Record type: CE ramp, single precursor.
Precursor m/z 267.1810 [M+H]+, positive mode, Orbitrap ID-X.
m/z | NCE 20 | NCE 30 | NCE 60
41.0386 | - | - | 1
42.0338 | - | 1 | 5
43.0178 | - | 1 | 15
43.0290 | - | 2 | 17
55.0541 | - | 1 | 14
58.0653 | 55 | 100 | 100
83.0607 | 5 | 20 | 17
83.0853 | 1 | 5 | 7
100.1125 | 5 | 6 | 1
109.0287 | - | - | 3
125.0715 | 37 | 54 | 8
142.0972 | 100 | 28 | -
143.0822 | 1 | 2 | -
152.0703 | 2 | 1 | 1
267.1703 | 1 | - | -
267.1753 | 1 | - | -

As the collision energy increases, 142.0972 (C6H12N3O+) gives way to 58.0653 (C3H8N+) as the dominant ion.
Assigned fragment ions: 142.0972 C6H12N3O+; 125.0715 C6H9N2O+; 83.0607 C4H7N2+; 58.0653 C3H8N+; 55.0541 C4H7+; 43.0290 CH3N2+; 43.0178 C2H3O+
Top-ranked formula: C13H22N4O2
What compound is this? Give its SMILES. C1CCC(CNC(=O)NC(C)(C)c2noc(C)n2)C1
